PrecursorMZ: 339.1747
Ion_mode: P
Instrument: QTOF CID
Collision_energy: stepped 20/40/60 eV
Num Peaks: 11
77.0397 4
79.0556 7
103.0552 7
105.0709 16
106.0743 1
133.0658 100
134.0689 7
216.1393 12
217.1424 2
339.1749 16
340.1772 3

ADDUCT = [M+H]+
NEUTRAL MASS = 338.1664
CANDIDATE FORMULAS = C17H26N2O3S (+3.0 ppm), C15H28F2N2S2 (+3.6 ppm), C14H30N2O3S2 (-7.0 ppm), C14H28ClFN4S (-9.8 ppm); 42 CHNOPSFCl formulas within 10 ppm
FORMULA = C17H26N2O3S
PRECURSOR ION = C17H27N2O3S+
FRAGMENTS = 216.1393 C14H18NO+, 133.0658 C9H9O+, 105.0709 C8H9+
GROUPS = amide; sulfonamide; benzene ring; piperidine
SMILES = CCc1ccc(C(=O)N2CCC(N(CC)S(C)(=O)=O)CC2)cc1
NAME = N-ethyl-N-[1-(4-ethylbenzoyl)piperidin-4-yl]methanesulfonamide
